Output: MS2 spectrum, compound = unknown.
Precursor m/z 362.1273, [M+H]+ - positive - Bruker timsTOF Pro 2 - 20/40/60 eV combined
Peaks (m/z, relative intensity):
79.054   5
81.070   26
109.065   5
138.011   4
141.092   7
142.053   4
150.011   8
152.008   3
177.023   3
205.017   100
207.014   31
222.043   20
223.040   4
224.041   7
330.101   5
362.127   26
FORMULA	C18H20ClN3O3
GROUPS	ester, amide, methoxy, benzene ring, imidazole, aryl chloride
SMILES	C1(C(=O)OC)CCC(NC(=O)c2cn(-c3cccc(Cl)c3)cn2)CC1
